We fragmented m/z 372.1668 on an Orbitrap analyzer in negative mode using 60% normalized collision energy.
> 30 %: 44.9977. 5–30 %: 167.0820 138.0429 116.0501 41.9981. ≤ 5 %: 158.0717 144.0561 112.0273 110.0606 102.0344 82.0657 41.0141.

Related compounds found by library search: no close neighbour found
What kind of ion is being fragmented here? [M+HCOO]-
Formula: C17H21N5O2
Which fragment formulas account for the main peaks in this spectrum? 167.0820 C8H11N2O2-, 41.9981 CNO-
Annotated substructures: amide; benzene ring; piperidine
SMILES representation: n1cn(CC(=O)N2CCCCC2C(=O)NC)nc1-c1ccccc1
